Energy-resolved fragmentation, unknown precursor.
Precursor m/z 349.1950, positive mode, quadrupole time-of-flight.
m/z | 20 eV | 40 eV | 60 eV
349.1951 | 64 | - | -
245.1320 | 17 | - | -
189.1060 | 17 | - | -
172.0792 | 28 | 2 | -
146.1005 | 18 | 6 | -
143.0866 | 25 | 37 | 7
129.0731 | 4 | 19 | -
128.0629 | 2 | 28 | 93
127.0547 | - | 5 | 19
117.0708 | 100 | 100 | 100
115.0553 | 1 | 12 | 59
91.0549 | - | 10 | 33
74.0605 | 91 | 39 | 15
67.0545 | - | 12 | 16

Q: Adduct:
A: [M+H]+
Q: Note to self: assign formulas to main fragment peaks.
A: 245.1320 C11H21N2O2S+; 189.1060 C8H17N2OS+; 172.0792 C8H14NOS+; 146.1005 C7H16NS+; 143.0866 C11H11+; 129.0731 C7H13S+; 128.0629 C10H8+; 127.0547 C10H7+
Q: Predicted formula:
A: C19H28N2O2S
Q: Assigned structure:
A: CCSC1CCC(NC(=O)NC2CCOC(c3ccccc3)C2)C1
